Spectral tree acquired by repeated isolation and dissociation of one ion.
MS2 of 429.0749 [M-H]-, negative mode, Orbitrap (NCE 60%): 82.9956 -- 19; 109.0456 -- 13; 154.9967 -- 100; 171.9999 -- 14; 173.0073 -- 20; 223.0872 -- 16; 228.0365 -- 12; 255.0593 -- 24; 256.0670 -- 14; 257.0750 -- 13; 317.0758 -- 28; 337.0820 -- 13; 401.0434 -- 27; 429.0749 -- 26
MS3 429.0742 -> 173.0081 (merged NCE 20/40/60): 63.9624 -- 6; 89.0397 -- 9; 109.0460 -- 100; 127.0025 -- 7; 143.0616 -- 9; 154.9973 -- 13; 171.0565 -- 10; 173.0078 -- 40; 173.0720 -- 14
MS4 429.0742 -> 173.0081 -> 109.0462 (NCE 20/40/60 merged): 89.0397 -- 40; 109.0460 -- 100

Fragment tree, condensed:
C21H18FN2O3S2- -(C14H12N2OS)-> C7H6FO2S- -(O2S)-> C7H6F-
Formula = C21H19FN2O3S2
Smiles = Cc1cc(F)ccc1S(=O)(=O)Nc1ccc2c(c1)N(C(=O)c1cccs1)CCC2
